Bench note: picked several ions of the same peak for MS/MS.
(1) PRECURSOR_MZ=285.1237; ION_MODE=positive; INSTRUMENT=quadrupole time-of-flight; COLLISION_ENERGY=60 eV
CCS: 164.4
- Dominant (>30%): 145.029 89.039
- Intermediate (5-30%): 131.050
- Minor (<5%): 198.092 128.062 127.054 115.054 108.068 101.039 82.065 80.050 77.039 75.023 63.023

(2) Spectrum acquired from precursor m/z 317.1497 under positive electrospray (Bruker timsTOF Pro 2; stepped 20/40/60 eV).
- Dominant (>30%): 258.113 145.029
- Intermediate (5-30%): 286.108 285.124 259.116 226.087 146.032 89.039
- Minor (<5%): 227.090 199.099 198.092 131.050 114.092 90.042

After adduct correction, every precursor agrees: 316.1426 from 285.1237 as [M+H-CH3OH]+; 316.1424 from 317.1497 as [M+H]+.
FORMULA	C17H20N2O4
FRAGMENTS	from the [M+H-CH3OH]+ precursor, 145.029 C9H5O2+; 89.039 C7H5+
SMILES	CNC(=O)C1(COC)CCCN1C(=O)c1cc2ccccc2o1
